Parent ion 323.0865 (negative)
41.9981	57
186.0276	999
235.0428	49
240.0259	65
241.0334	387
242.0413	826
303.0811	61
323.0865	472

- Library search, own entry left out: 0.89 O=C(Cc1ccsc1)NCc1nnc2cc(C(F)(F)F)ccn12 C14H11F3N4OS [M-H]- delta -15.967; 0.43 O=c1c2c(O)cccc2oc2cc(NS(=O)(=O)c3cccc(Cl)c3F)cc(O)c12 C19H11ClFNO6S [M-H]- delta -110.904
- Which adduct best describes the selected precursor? [M-H]-
- Possible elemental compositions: C11H16N8S2 (-0.5 ppm), C13H11F3N6O (-2.7 ppm), C15H14F6O (-3.4 ppm), C16H21O3PS (-3.5 ppm); 40 CHNOPSFCl formulas within 5 ppm
- Determine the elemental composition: C13H11F3N6O
- Major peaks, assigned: 303.0811 C13H9F2N6O-, 186.0276 C7H3F3N3-, 41.9981 CNO-
- Detected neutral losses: FH (hydrogen fluoride) to 303.0811
- Enter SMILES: O=C(Cn1ccnc1)NCc1nnc2cc(C(F)(F)F)ccn12
- Which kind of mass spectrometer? Orbitrap ID-X
- Which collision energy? NCE 30%
